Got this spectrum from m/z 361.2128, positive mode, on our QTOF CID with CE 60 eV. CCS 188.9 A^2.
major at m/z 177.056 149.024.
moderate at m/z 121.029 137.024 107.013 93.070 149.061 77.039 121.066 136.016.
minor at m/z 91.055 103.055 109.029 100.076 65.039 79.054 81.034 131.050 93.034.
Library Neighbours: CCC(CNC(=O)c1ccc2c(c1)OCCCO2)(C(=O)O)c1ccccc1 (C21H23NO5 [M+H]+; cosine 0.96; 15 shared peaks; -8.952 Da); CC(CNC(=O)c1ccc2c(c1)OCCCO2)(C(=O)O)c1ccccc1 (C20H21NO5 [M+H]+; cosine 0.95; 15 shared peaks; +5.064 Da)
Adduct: [M+H]+
Formula: C20H28N2O4
Fragments: 177.056 C10H9O3+; 149.024 C8H5O3+; 121.029 C7H5O2+
Diagnostic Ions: 77.039 = phenyl
Rdbe: 8
Smiles: O=C(c1ccc2c(c1)OCCCO2)N1CCCC(CN2CCOCC2)C1
